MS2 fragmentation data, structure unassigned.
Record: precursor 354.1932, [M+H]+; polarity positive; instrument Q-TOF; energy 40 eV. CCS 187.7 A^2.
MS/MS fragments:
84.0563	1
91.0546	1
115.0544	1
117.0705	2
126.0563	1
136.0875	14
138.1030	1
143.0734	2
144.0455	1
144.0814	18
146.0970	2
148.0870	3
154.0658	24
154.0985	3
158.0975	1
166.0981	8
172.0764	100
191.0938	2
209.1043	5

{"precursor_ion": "C19H24N5O2+", "formula": "C19H23N5O2", "groups": "amide, benzene ring, indole", "smiles": "CCn1c(C(=O)NCC2CCOC2c2nnc(C)[nH]2)cc2ccccc21", "name": "1-ethyl-N-{[(2S,3S)-2-(5-methyl-4H-1,2,4-triazol-3-yl)oxolan-3-yl]methyl}-1H-indole-2-carboxamide"}
